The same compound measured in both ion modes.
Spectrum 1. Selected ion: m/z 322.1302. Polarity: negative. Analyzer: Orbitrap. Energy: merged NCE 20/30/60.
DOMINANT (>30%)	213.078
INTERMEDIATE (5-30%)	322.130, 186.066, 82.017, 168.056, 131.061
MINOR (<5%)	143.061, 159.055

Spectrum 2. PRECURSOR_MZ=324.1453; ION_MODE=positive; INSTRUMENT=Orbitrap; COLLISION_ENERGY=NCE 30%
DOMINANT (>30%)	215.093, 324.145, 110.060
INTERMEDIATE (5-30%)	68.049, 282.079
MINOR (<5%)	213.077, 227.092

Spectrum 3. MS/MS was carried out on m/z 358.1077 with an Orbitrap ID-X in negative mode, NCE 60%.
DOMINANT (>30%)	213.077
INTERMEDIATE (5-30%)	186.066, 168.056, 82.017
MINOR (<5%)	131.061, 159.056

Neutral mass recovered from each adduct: 323.1375 from 322.1302 as [M-H]-, 323.1380 from 324.1453 as [M+H]+, 323.1383 from 358.1077 as [M+Cl]-.
Identify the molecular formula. C17H17N5O2. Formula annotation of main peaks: from the [M+H]+ precursor, 215.093 C11H11N4O+, 213.077 C11H9N4O+, 110.060 C6H8NO+, 68.049 C4H6N+. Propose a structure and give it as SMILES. Cc1noc(C)c1CN1CC(O)=C(c2nc3ccccc3[nH]2)C1=N.
